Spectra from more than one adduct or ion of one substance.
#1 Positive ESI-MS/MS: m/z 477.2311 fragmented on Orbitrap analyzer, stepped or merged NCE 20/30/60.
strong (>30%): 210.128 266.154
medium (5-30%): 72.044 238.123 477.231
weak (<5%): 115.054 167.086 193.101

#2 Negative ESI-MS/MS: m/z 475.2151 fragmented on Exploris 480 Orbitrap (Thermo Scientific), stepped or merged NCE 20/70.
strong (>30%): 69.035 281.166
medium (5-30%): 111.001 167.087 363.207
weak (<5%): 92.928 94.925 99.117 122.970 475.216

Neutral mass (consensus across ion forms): 476.2238 from 477.2311 as [M+H]+, 476.2224 from 475.2151 as [M-H]-
Identify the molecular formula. C29H33ClN2O2. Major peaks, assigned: from the [M-H]- precursor, 281.166 C18H21N2O-, 167.087 C13H11-, 111.001 C6H4Cl-, 69.035 C4H5O-. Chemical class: Benzenoids > Benzene and substituted derivatives > Diphenylmethanes. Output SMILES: CN(C)C(=O)C(CCN1CCC(O)(c2ccc(Cl)cc2)CC1)(c1ccccc1)c1ccccc1. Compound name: loperamide.
